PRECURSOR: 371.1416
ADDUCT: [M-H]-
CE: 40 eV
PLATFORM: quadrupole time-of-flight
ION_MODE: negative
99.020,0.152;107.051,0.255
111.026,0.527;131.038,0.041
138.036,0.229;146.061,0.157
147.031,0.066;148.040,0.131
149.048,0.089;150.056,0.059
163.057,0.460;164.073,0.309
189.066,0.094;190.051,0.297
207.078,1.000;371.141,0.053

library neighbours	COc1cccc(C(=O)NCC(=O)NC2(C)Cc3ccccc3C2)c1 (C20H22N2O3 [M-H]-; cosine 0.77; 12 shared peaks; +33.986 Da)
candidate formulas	C20H21FN2O4 (+0.9 ppm), C16H26ClN4O2P (+1.8 ppm), C12H28N4O5S2 (-3.3 ppm), C15H27F2O6P (-6.6 ppm), C23H23ClF2 (+8.7 ppm); 99 CHNOPSFCl formulas within 10 ppm
formula	C20H21FN2O4
fragments	207.078 C10H11N2O3-, 190.051 C10H8NO3-, 163.057 C10H8FO-, 138.036 C7H5FNO-, 111.026 C6H4FO-
groups	amide, methoxy, benzene ring, aryl fluoride
smiles	COc1cccc(C(=O)NCC(=O)NC2CCCOc3c(F)cccc32)c1
